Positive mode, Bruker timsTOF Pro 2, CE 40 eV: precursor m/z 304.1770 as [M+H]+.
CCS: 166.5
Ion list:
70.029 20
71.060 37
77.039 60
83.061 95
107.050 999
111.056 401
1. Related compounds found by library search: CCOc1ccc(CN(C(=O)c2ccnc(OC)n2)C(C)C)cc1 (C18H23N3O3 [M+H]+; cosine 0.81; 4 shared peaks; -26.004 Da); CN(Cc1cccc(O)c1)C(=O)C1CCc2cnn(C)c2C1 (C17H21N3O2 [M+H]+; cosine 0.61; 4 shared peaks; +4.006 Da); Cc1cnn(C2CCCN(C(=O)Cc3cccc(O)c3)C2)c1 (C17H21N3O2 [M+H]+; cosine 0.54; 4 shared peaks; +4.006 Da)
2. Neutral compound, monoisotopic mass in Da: 303.1695
3. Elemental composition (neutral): C15H21N5O2
4. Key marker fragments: 107.050 = hydroxybenzyl; 77.039 = phenyl
5. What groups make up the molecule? amide, phenol, primary amine, benzene ring
6. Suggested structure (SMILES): CC(CCc1ccc(O)cc1)NC(=O)c1cn(CCN)nn1
